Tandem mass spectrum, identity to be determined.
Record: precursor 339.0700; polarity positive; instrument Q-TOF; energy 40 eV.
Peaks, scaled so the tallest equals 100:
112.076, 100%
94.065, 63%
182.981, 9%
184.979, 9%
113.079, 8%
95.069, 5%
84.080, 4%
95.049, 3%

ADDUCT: [M+H]+
FORMULA: C15H19BrN2O2
NAME: rac-(3aR,5R,6aR)-N-[(3-bromo-2-methylphenyl)methyl]-hexahydro-2H-furo[3,2-b]pyrrole-5-carboxamide
SMILES: Cc1c(Br)cccc1CNC(=O)C1CC2OCCC2N1
